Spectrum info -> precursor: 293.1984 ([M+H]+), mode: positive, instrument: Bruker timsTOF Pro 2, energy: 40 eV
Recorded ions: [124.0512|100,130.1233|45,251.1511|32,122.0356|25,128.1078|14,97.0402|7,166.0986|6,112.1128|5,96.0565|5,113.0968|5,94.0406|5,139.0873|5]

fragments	251.1511 C12H19N4O2+, 166.0986 C8H12N3O+, 130.1233 C7H16NO+, 128.1078 C7H14NO+, 124.0512 C5H6N3O+, 122.0356 C5H4N3O+, 112.1128 C7H14N+, 96.0565 C4H6N3+
formula	C15H24N4O2
groups	amide, alcohol, aniline nitrogen, pyrrolidine
smiles	CC(C)Nc1nnccc1C(=O)N1CCC(CCCO)C1
